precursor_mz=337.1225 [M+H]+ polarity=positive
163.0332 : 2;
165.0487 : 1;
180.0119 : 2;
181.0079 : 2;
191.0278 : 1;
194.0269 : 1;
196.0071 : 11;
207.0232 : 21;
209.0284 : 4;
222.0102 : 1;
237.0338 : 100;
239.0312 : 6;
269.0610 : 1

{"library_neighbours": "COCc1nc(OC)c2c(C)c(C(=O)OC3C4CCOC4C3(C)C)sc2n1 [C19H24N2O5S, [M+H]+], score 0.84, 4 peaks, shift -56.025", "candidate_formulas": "C16H20N2O4S (+2.5 ppm), C13H19ClF2N4O2 (-3.7 ppm), C15H23Cl2FN2O (-5.7 ppm), C20H12N6 (+8.6 ppm); 79 CHNOPSFCl formulas within 10 ppm", "formula": "C16H20N2O4S", "precursor_ion": "C16H21N2O4S+", "fragments": "237.0338 C10H9N2O3S+; 207.0232 C9H7N2O2S+", "smiles": "COCc1nc(OC)c2c(C)c(C(=O)OC3CCCC3)sc2n1", "instrument": "Bruker timsTOF Pro 2", "collision_energy": "40 eV", "ccs": "181.4"}
